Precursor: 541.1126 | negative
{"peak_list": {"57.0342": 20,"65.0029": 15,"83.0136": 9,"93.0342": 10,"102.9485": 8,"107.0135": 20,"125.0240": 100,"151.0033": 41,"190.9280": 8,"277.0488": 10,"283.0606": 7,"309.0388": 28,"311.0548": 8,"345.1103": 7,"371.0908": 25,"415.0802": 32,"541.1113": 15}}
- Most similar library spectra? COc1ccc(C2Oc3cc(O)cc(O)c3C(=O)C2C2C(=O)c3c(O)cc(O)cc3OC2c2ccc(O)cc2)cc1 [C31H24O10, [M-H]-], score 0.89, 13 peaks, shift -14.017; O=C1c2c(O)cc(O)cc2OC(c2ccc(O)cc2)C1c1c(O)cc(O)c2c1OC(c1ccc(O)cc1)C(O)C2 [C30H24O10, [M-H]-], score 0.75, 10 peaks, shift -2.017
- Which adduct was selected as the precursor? [M-H]-
- Give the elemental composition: C30H22O10
- Which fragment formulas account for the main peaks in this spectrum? 415.0802 C24H15O7-, 371.0908 C23H15O5-, 309.0388 C17H9O6-, 151.0033 C7H3O4-, 125.0240 C6H5O3-, 107.0135 C6H3O2-, 65.0029 C4HO-, 57.0342 C3H5O-
- What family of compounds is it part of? Flavonoids / Biflavonoids and polyflavonoids
- Biosynthetic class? Shikimates and Phenylpropanoids > Flavonoids > Flavanones
- Suggested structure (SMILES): Oc1cc(O)cc2c1C(=O)C(C1C(=O)c3c(O)cc(O)cc3OC1c1ccc(O)cc1)C(c1ccc(O)cc1)O2
- Identify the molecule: Chamaejasmine
- Which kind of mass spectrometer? Orbitrap ID-X
- CE: NCE 20/30/60 merged
